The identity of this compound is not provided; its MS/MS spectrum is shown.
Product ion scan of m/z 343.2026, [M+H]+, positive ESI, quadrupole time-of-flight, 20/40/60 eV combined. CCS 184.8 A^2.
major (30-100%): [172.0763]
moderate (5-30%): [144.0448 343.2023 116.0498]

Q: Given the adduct [M+H]+, what is the neutral mass? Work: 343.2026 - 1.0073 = 342.1953 Da.
Searched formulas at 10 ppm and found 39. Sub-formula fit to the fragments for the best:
C12H28ClFN6O2 +2.0 ppm, 81%
C11H28FN6O3P +2.5 ppm, 81%
C20H26N2O3 +2.9 ppm, 100%
C10H24F2N8O3 +4.0 ppm, 81%
C17H28ClFN4 -9.7 ppm, 94%
Fragments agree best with C20H26N2O3, which has 9 rings plus double bonds and a +2.9 ppm error.
Peak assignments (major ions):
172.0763 C11H10NO+, loss of C9H17NO2
144.0448 C9H6NO+, loss of C11H21NO2
116.0498 C8H6N+, loss of C12H21NO3
Formula C20H26N2O3 - structure c1ccc2c(C(=O)N3CCCC3C3COCCC3O)cn(CC)c2c1.
